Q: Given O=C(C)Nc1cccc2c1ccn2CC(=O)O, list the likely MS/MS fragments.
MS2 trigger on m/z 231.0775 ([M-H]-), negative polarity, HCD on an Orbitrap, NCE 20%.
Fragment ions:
231.0767 (15), 187.0869 (100), 185.0713 (23), 173.0713 (5), 145.0765 (17), 143.0608 (10), 58.0293 (7)
